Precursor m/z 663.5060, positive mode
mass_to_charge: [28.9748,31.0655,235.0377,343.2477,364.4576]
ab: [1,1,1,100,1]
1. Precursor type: [2M+Na]+
2. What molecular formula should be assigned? C18H32N4O
3. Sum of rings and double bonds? 5
4. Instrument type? Bruker timsTOF Pro 2
5. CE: stepped 20/40/60 eV
6. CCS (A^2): 277.6
